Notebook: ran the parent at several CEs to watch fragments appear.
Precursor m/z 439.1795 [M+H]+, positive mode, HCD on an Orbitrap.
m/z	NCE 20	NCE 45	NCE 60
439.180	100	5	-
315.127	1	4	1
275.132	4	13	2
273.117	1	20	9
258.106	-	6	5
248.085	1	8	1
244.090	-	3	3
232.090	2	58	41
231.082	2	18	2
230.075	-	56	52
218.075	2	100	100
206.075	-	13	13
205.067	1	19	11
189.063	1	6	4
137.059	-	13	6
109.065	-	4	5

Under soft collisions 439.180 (C23H27N4O3S+) leads; under hard collisions 218.075 (C11H12N3S+) leads.
{"fragments": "275.132 C14H19N4S+; 273.117 C14H17N4S+; 232.090 C12H14N3S+; 230.075 C12H12N3S+; 218.075 C11H12N3S+; 206.075 C10H12N3S+; 205.067 C10H11N3S+; 137.059 C8H9O2+", "formula": "C23H26N4O3S", "smiles": "COc1ccc(OCC(=O)N2CCN(c3ccc(-c4nc(C)c(C)s4)cn3)CC2)cc1", "name": "1-{4-[5-(4,5-DIMETHYL-1,3-THIAZOL-2-YL)PYRIDIN-2-YL]PIPERAZIN-1-YL}-2-(4-METHOXYPHENOXY)ETHAN-1-ONE"}
